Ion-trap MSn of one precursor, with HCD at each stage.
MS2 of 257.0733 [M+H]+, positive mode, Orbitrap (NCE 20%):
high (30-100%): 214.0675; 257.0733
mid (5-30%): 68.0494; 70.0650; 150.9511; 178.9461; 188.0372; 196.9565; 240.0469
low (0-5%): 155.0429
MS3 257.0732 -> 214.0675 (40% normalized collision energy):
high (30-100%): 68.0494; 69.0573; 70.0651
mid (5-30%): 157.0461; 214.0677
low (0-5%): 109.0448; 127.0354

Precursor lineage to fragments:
C11H11F2N2O3+ -(CHNO)-> C10H10F2NO2+
{"formula": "C11H10F2N2O3", "name": "(3R,7S)-10,13-difluoro-2,8-dioxa-5-azatricyclo[7.4.0.0,3,7]trideca-1(13),9,11-triene-5-carboxamide", "smiles": "NC(=O)N1CC2Oc3c(F)ccc(F)c3OC2C1"}
